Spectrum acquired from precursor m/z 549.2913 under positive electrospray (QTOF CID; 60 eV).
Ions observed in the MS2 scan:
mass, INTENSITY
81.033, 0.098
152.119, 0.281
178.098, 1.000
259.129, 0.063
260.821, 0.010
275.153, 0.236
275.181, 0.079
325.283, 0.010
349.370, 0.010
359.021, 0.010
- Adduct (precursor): [2M+H]+
- Monoisotopic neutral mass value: 274.1430
- Which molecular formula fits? C14H18N4O2
- What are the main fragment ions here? 178.098 C9H12N3O+, 152.119 C8H14N3+, 81.033 C5H5O+
- Please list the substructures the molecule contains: urea; furan; imidazole
- Enter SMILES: O=C(NCc1ccoc1)NCC1CCn2ccnc2C1
- Best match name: 1-[(furan-3-yl)methyl]-3-({5H,6H,7H,8H-imidazo[1,2-a]pyridin-7-yl}methyl)urea
